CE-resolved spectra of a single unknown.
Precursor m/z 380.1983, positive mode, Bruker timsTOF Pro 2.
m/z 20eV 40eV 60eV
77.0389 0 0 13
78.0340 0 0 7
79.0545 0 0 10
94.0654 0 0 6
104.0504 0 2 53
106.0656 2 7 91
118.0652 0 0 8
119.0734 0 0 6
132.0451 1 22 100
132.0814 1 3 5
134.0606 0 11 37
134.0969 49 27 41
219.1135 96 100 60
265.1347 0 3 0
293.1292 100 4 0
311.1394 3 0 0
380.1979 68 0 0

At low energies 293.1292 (C18H17N2O2+) dominates the spectrum; 132.0451 (C8H6NO+) does so at high energies.
Determine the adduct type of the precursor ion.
[M+H]+
Assign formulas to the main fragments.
293.1292 C18H17N2O2+, 219.1135 C12H15N2O2+, 134.0969 C9H12N+, 134.0606 C8H8NO+, 132.0451 C8H6NO+, 106.0656 C7H8N+, 104.0504 C7H6N+, 79.0545 C6H7+
Identify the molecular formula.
C22H25N3O3
Proposed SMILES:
CC1Cc2ccccc2N1C(=O)CNc1cccc(C(=O)N2CCOCC2)c1
